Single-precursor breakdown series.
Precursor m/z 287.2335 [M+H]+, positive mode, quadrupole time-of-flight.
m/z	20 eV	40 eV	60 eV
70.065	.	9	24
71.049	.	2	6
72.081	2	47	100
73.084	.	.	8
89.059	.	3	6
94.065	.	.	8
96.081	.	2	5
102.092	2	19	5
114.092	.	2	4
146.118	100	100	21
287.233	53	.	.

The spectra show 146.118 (C7H16NO2+) as the strongest signal at low energy, with 72.081 (C4H10N+) taking its place at high energy.
Can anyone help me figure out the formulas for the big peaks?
146.118 C7H16NO2+; 102.092 C5H12NO+; 72.081 C4H10N+; 70.065 C4H8N+
Empirical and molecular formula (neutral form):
C15H30N2O3
Best-matching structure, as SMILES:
COCC(O)CN(C)C(C)C(=O)NC1CCC(C)CC1
